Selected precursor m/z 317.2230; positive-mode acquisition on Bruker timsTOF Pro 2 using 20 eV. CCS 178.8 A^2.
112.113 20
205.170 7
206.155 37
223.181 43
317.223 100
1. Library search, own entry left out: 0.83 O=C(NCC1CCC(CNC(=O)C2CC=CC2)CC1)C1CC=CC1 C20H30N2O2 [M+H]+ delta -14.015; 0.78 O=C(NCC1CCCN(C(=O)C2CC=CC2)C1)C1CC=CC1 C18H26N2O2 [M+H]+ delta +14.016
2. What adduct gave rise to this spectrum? [M+H]+
3. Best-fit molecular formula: C19H28N2O2
4. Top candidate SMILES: O=C(NCC1CCCCN(C(=O)C2CC=CC2)C1)C1CC=CC1
